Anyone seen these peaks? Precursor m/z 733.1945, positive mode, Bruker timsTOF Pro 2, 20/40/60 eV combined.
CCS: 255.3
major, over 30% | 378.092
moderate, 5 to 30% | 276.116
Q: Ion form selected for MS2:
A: [2M+Na]+
Q: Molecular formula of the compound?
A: C15H21N3O3S2
Q: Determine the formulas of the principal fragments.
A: 276.116 C14H18N3OS+
Q: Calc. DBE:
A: 7
Q: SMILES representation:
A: Cc1nn(C)c2sc(C(=O)N3CCCCC3CS(C)(=O)=O)cc12
